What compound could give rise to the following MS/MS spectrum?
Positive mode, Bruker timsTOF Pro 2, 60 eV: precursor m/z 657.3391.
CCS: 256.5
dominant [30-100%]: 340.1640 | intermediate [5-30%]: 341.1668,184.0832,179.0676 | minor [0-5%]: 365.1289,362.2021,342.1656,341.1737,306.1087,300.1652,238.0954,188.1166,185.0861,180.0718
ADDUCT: [2M+Na]+
NEUTRAL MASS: 317.1739
PRECURSOR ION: C34H46N6NaO6+
FRAGMENTS: 340.1640 C17H23N3NaO3+, 238.0954 C12H13N3NaO+
FORMULA: C17H23N3O3
RDBE: 8
GROUPS: amide; benzene ring; imidazole
SMILES: CC(OCC1CCCO1)C(=O)N(C)c1nc2ccccc2n1C
NAME: N-methyl-N-(1-methyl-1H-1,3-benzodiazol-2-yl)-2-[(oxolan-2-yl)methoxy]propanamide
